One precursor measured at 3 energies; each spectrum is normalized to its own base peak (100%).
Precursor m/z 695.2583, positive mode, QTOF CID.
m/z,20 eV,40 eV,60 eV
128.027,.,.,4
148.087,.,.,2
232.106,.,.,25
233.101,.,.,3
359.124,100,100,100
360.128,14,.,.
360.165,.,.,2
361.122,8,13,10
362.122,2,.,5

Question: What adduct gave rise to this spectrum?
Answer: [2M+Na]+
Question: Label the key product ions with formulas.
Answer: 359.124 C16H21ClN4NaO2+; 232.106 C10H15N3NaO2+
Question: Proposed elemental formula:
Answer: C16H21ClN4O2
Question: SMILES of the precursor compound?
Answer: CN(Cc1cc(Cl)cn1C)C(=O)C1CCCOC1c1ncc[nH]1
